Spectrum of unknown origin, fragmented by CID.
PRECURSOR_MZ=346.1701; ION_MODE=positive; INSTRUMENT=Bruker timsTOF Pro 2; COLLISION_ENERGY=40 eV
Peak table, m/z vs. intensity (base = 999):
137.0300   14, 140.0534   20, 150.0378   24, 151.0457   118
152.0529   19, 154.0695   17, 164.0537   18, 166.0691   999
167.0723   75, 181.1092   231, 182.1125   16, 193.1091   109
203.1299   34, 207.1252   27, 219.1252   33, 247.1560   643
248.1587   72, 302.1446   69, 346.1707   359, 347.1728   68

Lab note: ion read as [M+H]+, so M = 346.1701 - 1.0073 = 345.1628 Da.
Only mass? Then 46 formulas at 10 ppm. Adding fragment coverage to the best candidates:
C17H23N5OS +1.4 ppm, 90%
C14H24FN5O2S -1.9 ppm, 88%
C14H27N5OS2 -8.3 ppm, 85%
Candidate C17H23N5OS preferred (+1.4 ppm, RDBE 9); candidates such as C14H24FN5O2S achieve the same coverage only with more heteroatom kinds.
Fragment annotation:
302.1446 C15H20N5S+, loss of C2H4O
247.1560 C13H19N4O+, loss of C4H5NS
203.1299 C11H15N4+, loss of C6H9NOS
193.1091 C9H13N4O+, loss of C8H11NS
181.1092 C8H13N4O+, loss of C9H11NS
166.0691 C9H12NS+, loss of C8H12N4O
151.0457 C8H9NS+, loss of C9H15N4O
Interpreted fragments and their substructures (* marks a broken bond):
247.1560 *C1CCCN(c2cc(N3CCOCC3)ncn2)C1
181.1092 *N(*)c1cc(N2CCOCC2)ncn1
166.0691 *CCCC(C*)c1nc(C)cs1
The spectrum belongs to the C17H23N5OS compound c1c(N2CCOCC2)ncnc1N1CCCC(c2nc(C)cs2)C1.
